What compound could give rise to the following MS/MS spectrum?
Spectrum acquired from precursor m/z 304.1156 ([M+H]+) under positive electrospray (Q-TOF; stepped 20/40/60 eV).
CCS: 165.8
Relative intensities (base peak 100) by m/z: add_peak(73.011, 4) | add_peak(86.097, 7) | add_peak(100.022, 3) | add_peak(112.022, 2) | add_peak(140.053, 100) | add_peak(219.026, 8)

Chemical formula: C12H21N3O2S2. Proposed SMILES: C1CCN(S(=O)(=O)NC(C)(C)c2nc(C)cs2)C1C. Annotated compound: 2-methyl-N-[2-(4-methyl-1,3-thiazol-2-yl)propan-2-yl]pyrrolidine-1-sulfonamide.
